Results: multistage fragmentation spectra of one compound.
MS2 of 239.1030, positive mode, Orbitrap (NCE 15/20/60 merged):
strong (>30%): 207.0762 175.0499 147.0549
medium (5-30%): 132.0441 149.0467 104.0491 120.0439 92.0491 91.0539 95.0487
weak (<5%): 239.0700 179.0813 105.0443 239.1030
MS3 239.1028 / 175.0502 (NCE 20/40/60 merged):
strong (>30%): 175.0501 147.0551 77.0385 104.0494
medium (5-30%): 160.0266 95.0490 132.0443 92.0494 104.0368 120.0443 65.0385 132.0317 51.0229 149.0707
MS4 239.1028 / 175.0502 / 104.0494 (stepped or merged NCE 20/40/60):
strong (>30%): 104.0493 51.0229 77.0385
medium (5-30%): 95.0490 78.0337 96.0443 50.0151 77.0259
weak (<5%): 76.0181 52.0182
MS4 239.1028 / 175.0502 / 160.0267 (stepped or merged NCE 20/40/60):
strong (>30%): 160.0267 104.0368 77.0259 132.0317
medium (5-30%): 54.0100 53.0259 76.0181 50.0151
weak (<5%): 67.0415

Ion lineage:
C11H15N2O4+, minus C2H8O2 gives C9H7N2O2+, minus C2HNO2 gives C7H6N+
C11H15N2O4+, minus C2H8O2 gives C9H7N2O2+, minus CH3 gives C8H4N2O2+
Adduct: [M+H]+
Formula: C11H14N2O4
Name: Obtucarbamate A
Smiles: O(C)C(=O)Nc1ccc(C)c(NC(=O)OC)c1
